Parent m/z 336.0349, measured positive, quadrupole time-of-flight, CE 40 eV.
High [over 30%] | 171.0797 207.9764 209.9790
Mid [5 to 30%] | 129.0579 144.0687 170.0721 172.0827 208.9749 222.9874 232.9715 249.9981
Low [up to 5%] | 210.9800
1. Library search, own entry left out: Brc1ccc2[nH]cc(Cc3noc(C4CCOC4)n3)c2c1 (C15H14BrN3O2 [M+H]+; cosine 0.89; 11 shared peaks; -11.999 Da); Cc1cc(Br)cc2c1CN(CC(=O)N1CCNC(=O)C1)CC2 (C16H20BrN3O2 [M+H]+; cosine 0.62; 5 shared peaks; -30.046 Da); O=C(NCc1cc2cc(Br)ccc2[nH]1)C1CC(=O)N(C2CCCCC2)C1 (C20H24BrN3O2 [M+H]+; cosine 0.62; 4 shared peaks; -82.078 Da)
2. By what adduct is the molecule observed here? [M+H]+
3. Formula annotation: C14H14BrN3O2
4. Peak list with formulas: 249.9981 C10H9BrN3+; 207.9764 C9H7BrN+; 170.0721 C10H8N3+; 129.0579 C9H7N+
5. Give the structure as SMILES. COCCc1nc(Cc2c[nH]c3ccc(Br)cc23)no1
